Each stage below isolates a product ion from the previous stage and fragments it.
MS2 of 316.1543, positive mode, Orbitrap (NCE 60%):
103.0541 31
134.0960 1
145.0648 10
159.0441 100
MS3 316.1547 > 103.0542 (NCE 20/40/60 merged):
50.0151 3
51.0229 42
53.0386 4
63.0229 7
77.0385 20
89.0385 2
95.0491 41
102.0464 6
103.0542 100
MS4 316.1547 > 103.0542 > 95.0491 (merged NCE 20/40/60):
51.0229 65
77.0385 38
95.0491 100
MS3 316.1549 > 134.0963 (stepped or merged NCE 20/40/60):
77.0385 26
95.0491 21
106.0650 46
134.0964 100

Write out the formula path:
C18H22NO4+ -(C10H15NO4)-> C8H7+
C18H22NO4+ -(C9H10O4)-> C9H12N+
1. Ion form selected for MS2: [M+H]+
2. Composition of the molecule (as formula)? C18H21NO4
3. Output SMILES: o1c(C(=O)N2CC(C)(C)OC3COCC32)cc2c(C)cccc12
